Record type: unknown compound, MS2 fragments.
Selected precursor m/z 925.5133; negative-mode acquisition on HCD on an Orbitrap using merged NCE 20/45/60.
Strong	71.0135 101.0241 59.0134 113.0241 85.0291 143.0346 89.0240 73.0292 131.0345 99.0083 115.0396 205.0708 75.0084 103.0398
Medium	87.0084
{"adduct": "[M-H]-", "formula": "C48H78O17", "np_class": "Terpenoids / Triterpenoids / Oleanane triterpenoids", "smiles": "CC1OC(OC2C(OC3C(OC4CCC5(C)C(CCC6(C)C5CC=C5C7CC(C)(C)CC(O)C7(C)CCC56C)C4(C)C)OC(C(=O)O)C(O)C3O)OC(CO)C(O)C2O)C(O)C(O)C1O"}
